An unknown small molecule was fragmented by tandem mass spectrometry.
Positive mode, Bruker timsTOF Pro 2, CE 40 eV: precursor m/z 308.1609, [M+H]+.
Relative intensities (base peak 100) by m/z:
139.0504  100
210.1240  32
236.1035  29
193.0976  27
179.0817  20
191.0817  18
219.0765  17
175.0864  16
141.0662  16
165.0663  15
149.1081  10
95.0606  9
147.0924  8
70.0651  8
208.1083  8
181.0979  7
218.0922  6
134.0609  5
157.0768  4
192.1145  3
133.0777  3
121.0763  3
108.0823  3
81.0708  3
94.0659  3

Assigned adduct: [M+H]+. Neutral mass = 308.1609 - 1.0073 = 307.1536 Da.
Only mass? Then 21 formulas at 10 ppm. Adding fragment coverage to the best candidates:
C15H21N3O4 +1.4 ppm, 100%
C9H22N7O3P +4.7 ppm, 92%
C13H18FN7O -6.7 ppm, 88%
Preferred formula C15H21N3O4 -- +1.4 ppm, RDBE 7, strongest fragment support.
Consistent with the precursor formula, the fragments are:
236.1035 C11H14N3O3+, loss of C4H8O
219.0765 C11H11N2O3+, loss of C4H11NO
210.1240 C10H16N3O2+, loss of C5H6O2
193.0976 C10H13N2O2+, loss of C5H9NO2
191.0817 C10H11N2O2+, loss of C5H11NO2
179.0817 C9H11N2O2+, loss of C6H11NO2
175.0864 C10H11N2O+, loss of C5H11NO3
141.0662 C6H9N2O2+, loss of C9H13NO2
139.0504 C6H7N2O2+, loss of C9H15NO2
Each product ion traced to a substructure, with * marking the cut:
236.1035 *C(=O)N1CCCC(c2cc(C(=O)O)n(C)n2)C1
210.1240 *N1CCCC(c2cc(C(=O)O)n(C)n2)C1
193.0976 *CCCC(C*)c1cc(C(=O)O)n(C)n1
191.0817 *CCCC(C*)c1cc(C(=O)O)n(C)n1
Match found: C15H21N3O4 / O=C(O)c1cc(C2CCCN(C(=O)OCC3CC3)C2)nn1C
